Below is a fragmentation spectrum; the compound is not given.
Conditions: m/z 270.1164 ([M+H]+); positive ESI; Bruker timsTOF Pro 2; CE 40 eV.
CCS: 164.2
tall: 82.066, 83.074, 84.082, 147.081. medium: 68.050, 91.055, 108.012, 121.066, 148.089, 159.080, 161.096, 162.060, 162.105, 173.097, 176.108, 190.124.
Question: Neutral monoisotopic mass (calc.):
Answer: 269.1086
Question: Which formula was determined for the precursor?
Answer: C13H20NO3S+
Question: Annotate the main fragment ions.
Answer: 162.060 C6H12NO2S+, 147.081 C10H11O+, 121.066 C8H9O+, 108.012 C2H6NO2S+, 84.082 C5H10N+, 83.074 C5H9N+, 82.066 C5H8N+, 68.050 C4H6N+
Question: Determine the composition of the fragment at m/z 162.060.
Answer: C6H12NO2S+
Question: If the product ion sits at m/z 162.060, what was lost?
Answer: C7H8O
Question: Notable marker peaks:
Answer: 84.082 = tetrahydropyridinium (piperidine type)
Question: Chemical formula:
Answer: C13H19NO3S
Question: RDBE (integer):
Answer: 5
Question: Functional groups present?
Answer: methoxy; sulfonamide; benzene ring; piperidine
Question: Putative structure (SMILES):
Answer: COc1ccc(C2CCN(S(C)(=O)=O)CC2)cc1
